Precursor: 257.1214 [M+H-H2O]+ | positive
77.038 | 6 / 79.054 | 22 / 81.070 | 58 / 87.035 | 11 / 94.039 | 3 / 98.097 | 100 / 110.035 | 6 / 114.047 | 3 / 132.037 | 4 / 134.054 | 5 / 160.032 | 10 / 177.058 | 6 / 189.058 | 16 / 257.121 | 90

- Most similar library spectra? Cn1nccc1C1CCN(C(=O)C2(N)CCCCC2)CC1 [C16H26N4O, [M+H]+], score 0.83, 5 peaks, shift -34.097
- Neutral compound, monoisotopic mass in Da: 274.1241
- Which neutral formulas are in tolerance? C11H16F2N4O2 (+2.0 ppm), C8H17F3N4O3 (-2.1 ppm), C16H19ClN2 (+3.7 ppm), C10H20F2O6 (+6.9 ppm), C14H23FS2 (+7.9 ppm); 16 CHNOPSFCl formulas within 10 ppm
- Proposed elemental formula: C11H16F2N4O2
- Fragment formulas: 189.058 C6H7F2N4O+; 160.032 C5H4F2N3O+; 98.097 C6H12N+; 81.070 C6H9+; 79.054 C6H7+
- Structure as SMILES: c1nn(C(F)F)cc1NC(=O)NCC1CCCC1O
- Which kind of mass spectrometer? Bruker timsTOF Pro 2
- Collision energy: 20/40/60 eV combined
- Collision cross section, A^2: 157.8
